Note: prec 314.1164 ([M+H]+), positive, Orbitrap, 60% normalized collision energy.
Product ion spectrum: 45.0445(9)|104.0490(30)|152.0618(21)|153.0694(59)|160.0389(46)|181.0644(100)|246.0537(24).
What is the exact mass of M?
313.1103
Determine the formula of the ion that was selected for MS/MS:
C21H16NO2+
Major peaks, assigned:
160.0389 C9H6NO2+, 153.0694 C12H9+, 152.0618 C12H8+, 104.0490 C7H6N+
m/z 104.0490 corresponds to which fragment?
C7H6N+
How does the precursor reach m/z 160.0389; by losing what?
C12H10
Empirical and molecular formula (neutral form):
C21H15NO2
rdbe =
15
Which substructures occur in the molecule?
benzene ring
Which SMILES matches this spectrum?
Cc1ccc2nc(-c3ccc(-c4ccccc4)cc3)oc(=O)c2c1
